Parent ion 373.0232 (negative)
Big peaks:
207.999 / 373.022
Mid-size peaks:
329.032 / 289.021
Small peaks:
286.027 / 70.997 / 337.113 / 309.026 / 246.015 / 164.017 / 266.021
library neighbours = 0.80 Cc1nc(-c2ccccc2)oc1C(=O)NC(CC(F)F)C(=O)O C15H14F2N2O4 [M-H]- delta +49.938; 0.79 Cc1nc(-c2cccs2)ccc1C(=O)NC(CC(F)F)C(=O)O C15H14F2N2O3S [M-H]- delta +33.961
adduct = [M-H]-
candidate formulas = C15H13ClF2N2O3S (+0.3 ppm), C12H7FN10S2 (+6.5 ppm), C12H12F5N2O2PS (+7.4 ppm); 199 CHNOPSFCl formulas within 10 ppm
formula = C15H13ClF2N2O3S
precursor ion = C15H12ClF2N2O3S-
fragments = 329.032 C14H12ClF2N2OS-; 309.026 C14H11ClFN2OS-; 289.021 C14H10ClN2OS-; 207.999 C10H7ClNS-
name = 2-{[2-(4-chlorophenyl)-4-methyl-1,3-thiazol-5-yl]formamido}-4,4-difluorobutanoic acid
smiles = Cc1nc(-c2ccc(Cl)cc2)sc1C(=O)NC(CC(F)F)C(=O)O
instrument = Bruker timsTOF Pro 2
collision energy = 20 eV
ccs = 187.0
